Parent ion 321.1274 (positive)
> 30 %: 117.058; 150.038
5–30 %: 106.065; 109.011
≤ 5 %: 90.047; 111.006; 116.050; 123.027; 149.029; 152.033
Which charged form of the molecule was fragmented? [M+H]+. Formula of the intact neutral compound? C16H20N2O3S. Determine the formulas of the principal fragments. 150.038 C8H8NS+, 117.058 C8H7N+, 109.011 C6H5S+. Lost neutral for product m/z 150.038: C8H13NO3. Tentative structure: CC(NC(=O)CN1C(=O)CSc2ccccc21)C1CCCO1. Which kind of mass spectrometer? Bruker timsTOF Pro 2. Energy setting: 60 eV. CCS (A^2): 167.5.
